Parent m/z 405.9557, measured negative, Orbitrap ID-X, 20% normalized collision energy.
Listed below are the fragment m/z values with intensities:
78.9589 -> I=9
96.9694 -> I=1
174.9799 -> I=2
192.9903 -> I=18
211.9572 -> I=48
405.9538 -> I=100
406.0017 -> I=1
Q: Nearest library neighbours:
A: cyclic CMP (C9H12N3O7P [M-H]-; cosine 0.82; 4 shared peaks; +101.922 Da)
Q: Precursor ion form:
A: [M-H]-
Q: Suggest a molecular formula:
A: C10H11BrN5O6P
Q: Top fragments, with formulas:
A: 211.9572 C5H3BrN5-; 192.9903 C5H6O6P-; 78.9589 O3P-
Q: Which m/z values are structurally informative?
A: 78.9589 = metaphosphate
Q: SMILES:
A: Nc1ncnc2c1nc(Br)n2C1OC2COP(=O)(O)OC2C1O
Q: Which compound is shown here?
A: 8-Br-cAMP
